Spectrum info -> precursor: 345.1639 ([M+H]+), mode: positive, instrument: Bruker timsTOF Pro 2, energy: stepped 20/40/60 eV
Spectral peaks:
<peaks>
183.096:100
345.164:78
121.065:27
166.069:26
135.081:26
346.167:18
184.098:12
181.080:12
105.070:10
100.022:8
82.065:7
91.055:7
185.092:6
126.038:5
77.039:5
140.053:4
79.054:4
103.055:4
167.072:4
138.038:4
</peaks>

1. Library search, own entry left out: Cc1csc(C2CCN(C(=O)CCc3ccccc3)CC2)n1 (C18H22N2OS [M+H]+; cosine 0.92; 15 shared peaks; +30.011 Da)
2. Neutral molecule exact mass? 344.1558
3. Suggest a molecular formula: C19H24N2O2S
4. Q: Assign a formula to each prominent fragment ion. 183.096 C9H15N2S+; 181.080 C9H13N2S+; 166.069 C9H12NS+; 135.081 C9H11O+; 121.065 C8H9O+; 105.070 C8H9+; 100.022 C4H6NS+; 82.065 C5H8N+
5. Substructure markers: 91.055 = benzyl/tropylium, 77.039 = phenyl
6. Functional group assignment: amide, methoxy, benzene ring, piperidine, thiazole
7. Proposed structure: c1(C)csc(C2CCN(C(=O)CCc3cccc(OC)c3)CC2)n1
